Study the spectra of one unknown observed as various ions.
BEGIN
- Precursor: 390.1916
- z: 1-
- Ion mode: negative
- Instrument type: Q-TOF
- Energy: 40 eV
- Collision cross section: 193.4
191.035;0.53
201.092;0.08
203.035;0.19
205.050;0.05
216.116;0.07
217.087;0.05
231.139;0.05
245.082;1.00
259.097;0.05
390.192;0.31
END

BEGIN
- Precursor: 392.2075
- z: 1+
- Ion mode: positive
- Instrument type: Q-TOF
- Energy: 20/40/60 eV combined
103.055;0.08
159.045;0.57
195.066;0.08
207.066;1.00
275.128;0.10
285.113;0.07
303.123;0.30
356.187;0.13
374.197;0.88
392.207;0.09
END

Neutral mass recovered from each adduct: 391.1989 from 390.1916 as [M-H]-, 391.2002 from 392.2075 as [M+H]+.
Q: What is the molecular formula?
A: C21H29NO6
Q: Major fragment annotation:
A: from the [M+H]+ precursor, 374.197 C21H28NO5+, 356.187 C21H26NO4+, 303.123 C17H19O5+, 207.066 C11H11O4+, 159.045 C10H7O2+
Q: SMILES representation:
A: COc1c(C)c2c(c(O)c1CC=C(C)CCC(=O)NCC(C)(C)O)C(=O)OC2
